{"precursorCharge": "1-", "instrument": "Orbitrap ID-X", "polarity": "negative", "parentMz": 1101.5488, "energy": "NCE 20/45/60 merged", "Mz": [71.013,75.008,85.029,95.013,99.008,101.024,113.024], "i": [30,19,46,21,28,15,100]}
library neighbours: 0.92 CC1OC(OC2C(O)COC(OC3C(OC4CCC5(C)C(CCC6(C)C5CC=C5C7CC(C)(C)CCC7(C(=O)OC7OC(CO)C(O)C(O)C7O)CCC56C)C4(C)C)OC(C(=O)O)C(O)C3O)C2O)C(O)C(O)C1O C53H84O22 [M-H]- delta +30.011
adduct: [M-H]-
formula: C54H86O23
smiles: CC1OC(OC2C(C(=O)O)OC(OC3CCC4(C)C(CCC5(C)C4CC=C4C6CC(C)(C)CCC6(C(=O)OC6OC(CO)C(O)C(O)C6O)CCC45C)C3(C)C)C(OC3OC(CO)C(O)C(O)C3O)C2O)C(O)C(O)C1O
reported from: Schefflera arboricola
